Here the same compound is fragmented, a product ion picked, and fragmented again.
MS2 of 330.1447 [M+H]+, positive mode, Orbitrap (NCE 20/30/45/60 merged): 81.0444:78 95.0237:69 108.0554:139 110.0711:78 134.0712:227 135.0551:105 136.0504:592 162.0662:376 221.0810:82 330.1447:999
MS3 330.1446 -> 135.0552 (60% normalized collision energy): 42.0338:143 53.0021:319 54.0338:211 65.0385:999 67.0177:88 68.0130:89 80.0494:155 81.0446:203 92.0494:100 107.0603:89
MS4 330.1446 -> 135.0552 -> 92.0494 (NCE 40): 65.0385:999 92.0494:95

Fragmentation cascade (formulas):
C17H20N3O4+ -(C10H13NO3)-> C7H7N2O+ -(CHNO)-> C6H6N+
Q: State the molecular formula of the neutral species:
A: C17H19N3O4
Q: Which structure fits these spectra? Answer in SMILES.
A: COc1cc(C2CC(=O)c3cnc(N)nc3C2)cc(OC)c1OC
